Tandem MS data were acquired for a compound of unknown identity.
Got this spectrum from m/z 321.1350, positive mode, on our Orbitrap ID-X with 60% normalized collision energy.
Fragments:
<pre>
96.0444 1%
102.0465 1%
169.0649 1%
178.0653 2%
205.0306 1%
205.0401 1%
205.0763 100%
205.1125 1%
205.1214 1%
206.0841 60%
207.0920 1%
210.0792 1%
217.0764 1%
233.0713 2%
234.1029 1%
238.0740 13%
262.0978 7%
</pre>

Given [M+H]+, one obtains M = 321.1350 - 1.0073 = 320.1277 Da.
Accurate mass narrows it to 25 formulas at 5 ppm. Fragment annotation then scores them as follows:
C11H21F4N2O2P +0.1 ppm, 96%
C18H16N4O2 +1.2 ppm, 99%
C10H17F5N4O2 +1.7 ppm, 97%
Best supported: C18H16N4O2, mass error +1.2 ppm, RDBE 13.
Key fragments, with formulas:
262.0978 C16H12N3O+, loss of C2H5NO
206.0841 C14H10N2+, loss of C4H7N2O2
205.0763 C14H9N2+, loss of C4H8N2O2
Fragment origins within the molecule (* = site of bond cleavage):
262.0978 *CNC(=O)c1cc(-c2ccccn2)nc2ccccc12
206.0841 *c1cc(-c2ccccn2)nc2ccccc12
205.0763 *c1cc(-c2ccccn2)nc2ccccc12
Our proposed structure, CNC(=O)CNC(=O)c1cc(-c2ccccn2)nc2ccccc12, matches the formula C18H16N4O2.
